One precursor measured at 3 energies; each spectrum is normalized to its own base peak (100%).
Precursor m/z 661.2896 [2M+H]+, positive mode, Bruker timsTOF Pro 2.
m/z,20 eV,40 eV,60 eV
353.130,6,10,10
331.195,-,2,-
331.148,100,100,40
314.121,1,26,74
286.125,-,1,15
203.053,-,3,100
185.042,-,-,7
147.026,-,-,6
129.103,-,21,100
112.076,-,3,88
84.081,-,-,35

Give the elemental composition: C18H22N2O2S. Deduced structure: NC(=O)C1CCCN(C(=O)CCCc2csc3ccccc23)C1.
